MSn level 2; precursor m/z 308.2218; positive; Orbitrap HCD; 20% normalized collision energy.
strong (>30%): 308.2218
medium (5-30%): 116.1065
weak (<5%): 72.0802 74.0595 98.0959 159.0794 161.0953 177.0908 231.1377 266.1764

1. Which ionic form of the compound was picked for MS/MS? [M+H]+
2. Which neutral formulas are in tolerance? C18H29NO3 (-0.7 ppm), C13H30ClN5O (+2.1 ppm), C12H30N5O2P (+2.6 ppm), C11H29N7OS (-2.9 ppm), C11H26FN7O2 (+4.3 ppm); 7 CHNOPSFCl formulas within 5 ppm
3. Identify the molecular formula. C18H29NO3
4. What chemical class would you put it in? Phenols / Tyrosols and derivatives
5. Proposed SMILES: c1cc(CCOCC2CC2)ccc1OCC(O)CNC(C)C
6. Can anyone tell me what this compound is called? Levobetaxolol
